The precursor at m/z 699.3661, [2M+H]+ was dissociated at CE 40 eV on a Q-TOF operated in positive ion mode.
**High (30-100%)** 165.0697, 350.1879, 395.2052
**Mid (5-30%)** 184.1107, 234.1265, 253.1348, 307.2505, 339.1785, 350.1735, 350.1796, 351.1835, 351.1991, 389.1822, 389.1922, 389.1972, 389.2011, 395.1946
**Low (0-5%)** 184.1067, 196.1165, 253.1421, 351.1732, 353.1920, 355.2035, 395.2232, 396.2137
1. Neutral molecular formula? C21H23N3O2
2. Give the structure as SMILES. CN(C(=O)CNC(=O)C1CCCN1)C1c2ccccc2-c2ccccc21
3. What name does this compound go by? N-(9H-fluoren-9-yl)-N-methyl-2-[(pyrrolidin-2-yl)formamido]acetamide
